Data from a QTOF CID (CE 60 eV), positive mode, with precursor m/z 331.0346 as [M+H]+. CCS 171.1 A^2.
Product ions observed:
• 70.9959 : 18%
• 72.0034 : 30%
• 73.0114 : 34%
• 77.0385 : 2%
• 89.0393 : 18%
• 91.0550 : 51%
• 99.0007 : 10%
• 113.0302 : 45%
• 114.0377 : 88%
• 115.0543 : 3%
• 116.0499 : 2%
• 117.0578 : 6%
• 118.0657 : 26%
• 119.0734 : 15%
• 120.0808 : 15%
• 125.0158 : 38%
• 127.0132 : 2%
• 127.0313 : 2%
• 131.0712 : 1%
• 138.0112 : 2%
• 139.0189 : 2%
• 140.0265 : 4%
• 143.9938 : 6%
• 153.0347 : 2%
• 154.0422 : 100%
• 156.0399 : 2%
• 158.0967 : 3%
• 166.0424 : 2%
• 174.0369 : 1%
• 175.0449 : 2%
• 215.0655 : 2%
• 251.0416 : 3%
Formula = C13H15ClN2O2S2
Smiles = s1c(C)nc(C)c1S(=O)(=O)N(C)c1ccc(C)c(Cl)c1
Name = N-(3-chloro-4-methylphenyl)-N,2,4-trimethyl-1,3-thiazole-5-sulfonamide
